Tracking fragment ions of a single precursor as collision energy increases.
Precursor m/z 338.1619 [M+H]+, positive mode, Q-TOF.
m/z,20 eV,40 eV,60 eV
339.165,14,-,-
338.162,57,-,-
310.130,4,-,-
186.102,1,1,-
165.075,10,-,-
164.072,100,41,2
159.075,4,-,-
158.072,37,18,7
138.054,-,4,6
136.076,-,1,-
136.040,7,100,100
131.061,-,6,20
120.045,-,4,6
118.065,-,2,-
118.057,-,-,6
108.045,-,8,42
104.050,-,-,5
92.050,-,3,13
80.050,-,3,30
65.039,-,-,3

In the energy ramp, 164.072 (C9H10NO2+) starts as the base peak and 136.040 (C7H6NO2+) ends as it.
formula: C18H19N5O2
smiles: CCOc1nc(C)ccc1C(=O)NCc1cccnc1-n1cccn1
name: 2-ethoxy-6-methyl-N-{[2-(1H-pyrazol-1-yl)pyridin-3-yl]methyl}pyridine-3-carboxamide
